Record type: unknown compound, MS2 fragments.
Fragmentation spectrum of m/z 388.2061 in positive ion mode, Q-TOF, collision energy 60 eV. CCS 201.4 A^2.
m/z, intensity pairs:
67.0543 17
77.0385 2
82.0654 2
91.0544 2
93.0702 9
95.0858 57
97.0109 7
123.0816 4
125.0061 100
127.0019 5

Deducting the [M+H]+ adduct from the precursor gives 388.2061 - 1.0073 = 387.1988 Da.
formula_candidates=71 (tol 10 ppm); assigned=C21H29N3O2S; error=+2.0 ppm; rdbe=9
The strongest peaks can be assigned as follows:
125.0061 C6H5OS+, loss of C15H25N3O
123.0816 C8H11O+, loss of C13H19N3OS
97.0109 C5H5S+, loss of C16H25N3O2
95.0858 C7H11+, loss of C14H19N3O2S
93.0702 C7H9+, loss of C14H21N3O2S
67.0543 C5H7+, loss of C16H23N3O2S
The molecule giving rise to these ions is Cc1ccc(C(=O)N2CCN(C3CN(C(=O)C45CCCCC4C5)C3)CC2)s1 (C21H29N3O2S).
This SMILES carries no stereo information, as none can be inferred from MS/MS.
